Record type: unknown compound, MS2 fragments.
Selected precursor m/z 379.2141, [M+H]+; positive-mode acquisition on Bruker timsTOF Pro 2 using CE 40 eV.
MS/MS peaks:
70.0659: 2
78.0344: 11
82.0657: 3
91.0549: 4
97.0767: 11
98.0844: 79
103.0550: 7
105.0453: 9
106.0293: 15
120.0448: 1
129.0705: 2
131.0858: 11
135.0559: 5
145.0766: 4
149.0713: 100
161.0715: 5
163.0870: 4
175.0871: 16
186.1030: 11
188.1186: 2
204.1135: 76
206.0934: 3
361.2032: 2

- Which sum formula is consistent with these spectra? C22H26N4O2
- Proposed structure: O=C(CN1CCN(C(=O)c2ccccn2)CC1)NCC1(c2ccccc2)CC1
- What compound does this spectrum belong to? N-[(1-phenylcyclopropyl)methyl]-2-[4-(pyridine-2-carbonyl)piperazin-1-yl]acetamide
